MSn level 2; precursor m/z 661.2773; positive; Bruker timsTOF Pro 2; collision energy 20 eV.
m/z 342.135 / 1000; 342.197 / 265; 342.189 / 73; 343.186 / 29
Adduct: [2M+Na]+
Neutral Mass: 319.1445
Formula: C15H18FN5O2
